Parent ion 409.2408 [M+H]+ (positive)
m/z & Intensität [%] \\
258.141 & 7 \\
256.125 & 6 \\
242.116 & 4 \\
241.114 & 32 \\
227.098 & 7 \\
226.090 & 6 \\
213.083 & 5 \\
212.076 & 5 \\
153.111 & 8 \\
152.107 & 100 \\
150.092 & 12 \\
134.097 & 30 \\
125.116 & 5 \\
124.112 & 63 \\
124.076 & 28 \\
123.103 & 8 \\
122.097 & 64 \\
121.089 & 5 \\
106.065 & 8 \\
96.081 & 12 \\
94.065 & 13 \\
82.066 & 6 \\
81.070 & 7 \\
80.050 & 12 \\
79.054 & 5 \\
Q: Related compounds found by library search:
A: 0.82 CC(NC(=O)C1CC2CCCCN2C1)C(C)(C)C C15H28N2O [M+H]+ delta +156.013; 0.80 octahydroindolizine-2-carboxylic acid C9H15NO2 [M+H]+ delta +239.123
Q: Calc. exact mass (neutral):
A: 408.2325
Q: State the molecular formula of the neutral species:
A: C24H29FN4O
Q: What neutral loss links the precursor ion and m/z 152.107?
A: C15H16FN3
Q: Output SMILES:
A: O=C(C1CC2CCCCN2C1)N1CCC(c2nccc(-c3ccc(F)cc3)n2)CC1
Q: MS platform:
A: Bruker timsTOF Pro 2
Q: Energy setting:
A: 60 eV
Q: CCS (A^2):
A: 209.2
